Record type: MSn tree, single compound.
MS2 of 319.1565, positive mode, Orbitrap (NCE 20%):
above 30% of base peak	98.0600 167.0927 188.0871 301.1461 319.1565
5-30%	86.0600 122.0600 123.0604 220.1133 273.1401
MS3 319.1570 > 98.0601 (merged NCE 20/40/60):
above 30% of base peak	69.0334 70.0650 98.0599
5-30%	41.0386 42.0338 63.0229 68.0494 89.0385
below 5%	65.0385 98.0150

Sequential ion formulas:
C16H20FN4O2+ -(C11H12FN3O)-> C5H8NO+
{"adduct": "[M+H]+", "formula": "C16H19FN4O2", "smiles": "Cc1cc(F)ccc1C(O)Cn1cc(CN2CCCC2=O)nn1"}
